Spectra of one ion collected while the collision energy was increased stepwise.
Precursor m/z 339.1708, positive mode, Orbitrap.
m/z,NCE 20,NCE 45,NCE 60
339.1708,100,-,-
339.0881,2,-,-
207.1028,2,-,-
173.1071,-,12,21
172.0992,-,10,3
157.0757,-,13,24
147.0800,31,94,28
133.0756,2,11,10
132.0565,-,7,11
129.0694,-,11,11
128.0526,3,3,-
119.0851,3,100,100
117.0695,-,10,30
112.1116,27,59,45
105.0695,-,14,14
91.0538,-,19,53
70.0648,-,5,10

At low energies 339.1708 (C20H23N2O3+) dominates the spectrum; 119.0851 (C9H11+) does so at high energies.
- Adduct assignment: [M+H]+
- Formula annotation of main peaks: 173.1071 C11H13N2+, 172.0992 C11H12N2+, 157.0757 C10H9N2+, 147.0800 C10H11O+, 133.0756 C8H9N2+, 132.0565 C9H8O+, 129.0694 C10H9+, 119.0851 C9H11+
- Which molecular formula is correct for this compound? C20H22N2O3
- Write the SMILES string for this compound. c1ccc2c(c1)nc(C)n2CC(COc1cccc(C)c1)OC(C)=O
